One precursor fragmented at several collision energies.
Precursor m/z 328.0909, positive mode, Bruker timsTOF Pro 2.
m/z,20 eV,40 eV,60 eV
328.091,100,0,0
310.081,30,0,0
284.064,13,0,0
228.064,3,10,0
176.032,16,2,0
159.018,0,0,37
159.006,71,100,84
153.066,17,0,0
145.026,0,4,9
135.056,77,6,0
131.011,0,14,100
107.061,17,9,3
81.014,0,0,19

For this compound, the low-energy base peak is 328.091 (C14H13F3N3O3+) and the high-energy base peak is 131.011 (C6H2F3+).
Q: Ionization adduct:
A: [M+H]+
Q: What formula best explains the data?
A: C14H12F3N3O3
Q: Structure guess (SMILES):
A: O=C(NC1COCC1Oc1cn[nH]c1)c1cc(F)c(F)c(F)c1
